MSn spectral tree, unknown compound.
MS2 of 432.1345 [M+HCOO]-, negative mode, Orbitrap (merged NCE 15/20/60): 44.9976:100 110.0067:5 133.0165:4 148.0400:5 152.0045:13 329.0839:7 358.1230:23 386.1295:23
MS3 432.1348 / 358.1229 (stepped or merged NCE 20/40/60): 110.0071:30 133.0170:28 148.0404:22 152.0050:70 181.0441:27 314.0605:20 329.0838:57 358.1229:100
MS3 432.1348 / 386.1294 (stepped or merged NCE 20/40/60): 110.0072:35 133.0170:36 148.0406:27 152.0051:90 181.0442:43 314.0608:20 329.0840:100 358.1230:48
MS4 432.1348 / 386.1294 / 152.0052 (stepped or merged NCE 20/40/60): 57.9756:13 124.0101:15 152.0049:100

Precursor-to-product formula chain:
C19H22N5O5S-, minus CH2O2 gives C18H20N5O3S-
formula: C18H21N5O3S
smiles: CCNC(=O)Cn1cc(-c2csc(-c3ccc(OCC)c(OC)c3)n2)nn1
